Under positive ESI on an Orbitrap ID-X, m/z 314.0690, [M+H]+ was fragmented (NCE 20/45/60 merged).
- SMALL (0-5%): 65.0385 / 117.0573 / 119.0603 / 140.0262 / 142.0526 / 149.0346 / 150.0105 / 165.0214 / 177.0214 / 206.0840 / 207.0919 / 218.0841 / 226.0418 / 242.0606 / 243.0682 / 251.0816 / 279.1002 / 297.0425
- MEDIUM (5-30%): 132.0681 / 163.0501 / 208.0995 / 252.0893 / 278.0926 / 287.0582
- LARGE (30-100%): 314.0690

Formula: C16H12ClN3O2
Smiles: Nc1c(-c2ccc(Cl)cc2)cnn1-c1ccc(C(=O)O)cc1
Name: 4-[5-amino-4-(4-chlorophenyl)-1H-pyrazol-1-yl]benzoic acid
